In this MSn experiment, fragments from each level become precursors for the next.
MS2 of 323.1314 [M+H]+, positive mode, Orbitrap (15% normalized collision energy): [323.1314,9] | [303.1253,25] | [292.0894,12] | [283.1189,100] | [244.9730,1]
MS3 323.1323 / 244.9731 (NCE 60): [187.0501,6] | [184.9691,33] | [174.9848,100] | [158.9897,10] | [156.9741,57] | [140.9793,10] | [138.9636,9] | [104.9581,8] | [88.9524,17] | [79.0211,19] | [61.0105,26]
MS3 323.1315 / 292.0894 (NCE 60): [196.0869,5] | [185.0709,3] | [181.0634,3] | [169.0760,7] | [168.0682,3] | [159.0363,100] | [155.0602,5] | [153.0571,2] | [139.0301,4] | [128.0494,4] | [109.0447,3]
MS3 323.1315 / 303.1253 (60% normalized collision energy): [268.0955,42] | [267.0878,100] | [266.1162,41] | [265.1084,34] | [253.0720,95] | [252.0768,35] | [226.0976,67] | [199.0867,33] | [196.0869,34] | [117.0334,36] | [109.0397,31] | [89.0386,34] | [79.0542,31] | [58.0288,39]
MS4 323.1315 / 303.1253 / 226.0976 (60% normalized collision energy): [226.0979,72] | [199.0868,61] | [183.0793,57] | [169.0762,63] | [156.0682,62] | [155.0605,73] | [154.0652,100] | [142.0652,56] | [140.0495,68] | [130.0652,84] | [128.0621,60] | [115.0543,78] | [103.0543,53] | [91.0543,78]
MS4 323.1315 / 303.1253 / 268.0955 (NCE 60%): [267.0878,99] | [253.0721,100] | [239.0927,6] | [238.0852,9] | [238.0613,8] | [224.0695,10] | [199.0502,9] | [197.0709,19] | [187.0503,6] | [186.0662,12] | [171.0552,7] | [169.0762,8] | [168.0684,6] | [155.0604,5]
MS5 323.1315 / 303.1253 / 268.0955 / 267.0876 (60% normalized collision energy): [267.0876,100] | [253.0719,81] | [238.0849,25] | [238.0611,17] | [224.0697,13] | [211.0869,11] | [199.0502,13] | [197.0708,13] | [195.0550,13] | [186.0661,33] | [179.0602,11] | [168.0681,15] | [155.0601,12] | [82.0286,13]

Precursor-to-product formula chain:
C15H17F2N4O2+, minus CH5N gives C14H12F2N3O2+
C15H17F2N4O2+, minus FH gives C15H16FN4O2+, minus C2H4FNO gives C13H12N3O+
C15H17F2N4O2+, minus FH gives C15H16FN4O2+, minus CH4F gives C14H12N4O2+, minus H gives C14H11N4O2+
Neutral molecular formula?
C15H16F2N4O2
Molecular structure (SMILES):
CNC(=O)c1ccc(C)c(NC(=O)c2cn(C)nc2C(F)F)c1
